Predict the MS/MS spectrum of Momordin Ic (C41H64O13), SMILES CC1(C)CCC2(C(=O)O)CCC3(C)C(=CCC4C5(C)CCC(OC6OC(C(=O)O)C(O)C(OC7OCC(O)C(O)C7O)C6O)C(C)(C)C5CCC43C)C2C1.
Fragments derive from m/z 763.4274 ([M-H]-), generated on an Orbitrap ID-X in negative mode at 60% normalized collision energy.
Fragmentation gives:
{113.0236 <59> [C5H5O3-], 111.0080 <34> [C5H3O3-], 99.0080 <36> [C4H3O3-], 95.0131 <44> [C5H3O2-], 89.0237 <48> [C3H5O3-], 85.0288 <92> [C4H5O2-], 71.0132 <83> [C3H3O2-], 59.0132 <100> [C2H3O2-]}
